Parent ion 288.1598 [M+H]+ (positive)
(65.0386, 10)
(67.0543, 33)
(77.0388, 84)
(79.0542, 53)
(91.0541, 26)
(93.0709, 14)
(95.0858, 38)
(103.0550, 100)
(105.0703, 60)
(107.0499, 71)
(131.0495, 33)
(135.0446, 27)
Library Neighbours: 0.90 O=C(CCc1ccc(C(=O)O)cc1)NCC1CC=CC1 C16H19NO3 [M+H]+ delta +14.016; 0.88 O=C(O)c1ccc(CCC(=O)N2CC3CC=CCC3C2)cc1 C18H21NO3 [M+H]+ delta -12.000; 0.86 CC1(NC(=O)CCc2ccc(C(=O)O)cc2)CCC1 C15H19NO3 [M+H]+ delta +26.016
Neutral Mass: 287.1521
Formula: C17H21NO3
Fragments: 131.0495 C9H7O+; 107.0499 C7H7O+; 105.0703 C8H9+; 103.0550 C8H7+; 95.0858 C7H11+; 79.0542 C6H7+; 77.0388 C6H5+; 67.0543 C5H7+
Diagnostic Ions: 91.0541 = benzyl/tropylium, 77.0388 = phenyl
Smiles: O=C(CCc1ccc(C(=O)O)cc1)NCC1CC=CCC1
Instrument: Bruker timsTOF Pro 2
Collision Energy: 60 eV
Ccs: 172.3
